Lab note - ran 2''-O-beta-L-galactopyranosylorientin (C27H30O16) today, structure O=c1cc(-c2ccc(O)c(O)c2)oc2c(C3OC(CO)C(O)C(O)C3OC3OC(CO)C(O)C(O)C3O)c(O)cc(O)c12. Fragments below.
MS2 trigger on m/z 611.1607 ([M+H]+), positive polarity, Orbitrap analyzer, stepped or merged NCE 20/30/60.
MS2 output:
287.0549		13 "C15H11O6+"
299.0549		38 "C16H11O6+"
300.0628		14 "C16H12O6+"
311.0550		12 "C17H11O6+"
329.0654		57 "C17H13O7+"
413.0862		13 "C21H17O9+"
431.0965		25 "C21H19O10+"
449.1069		100 "C21H21O11+"
